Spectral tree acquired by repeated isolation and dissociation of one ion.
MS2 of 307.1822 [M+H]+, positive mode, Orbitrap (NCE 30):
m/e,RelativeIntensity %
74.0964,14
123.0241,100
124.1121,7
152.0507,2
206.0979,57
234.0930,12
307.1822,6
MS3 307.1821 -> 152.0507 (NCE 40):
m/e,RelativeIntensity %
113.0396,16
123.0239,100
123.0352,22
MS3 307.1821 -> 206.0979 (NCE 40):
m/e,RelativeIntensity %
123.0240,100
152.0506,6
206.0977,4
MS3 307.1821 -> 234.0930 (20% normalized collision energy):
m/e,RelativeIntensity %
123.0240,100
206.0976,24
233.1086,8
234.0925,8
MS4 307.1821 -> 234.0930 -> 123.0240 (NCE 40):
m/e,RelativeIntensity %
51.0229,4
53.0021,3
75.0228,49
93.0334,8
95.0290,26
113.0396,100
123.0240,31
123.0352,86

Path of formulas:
C17H24FN2O2+ -(C9H17NO)-> C8H7FNO+
C17H24FN2O2+ -(C5H11NO)-> C12H13FNO+
C17H24FN2O2+ -(C4H11N)-> C13H13FNO2+ -(C6H9NO)-> C7H4FO+
{"formula": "C17H23FN2O2", "smiles": "CCCCNC(=O)C1CCN(C(=O)c2ccccc2F)CC1", "name": "N-butyl-1-(2-fluorobenzoyl)piperidine-4-carboxamide"}
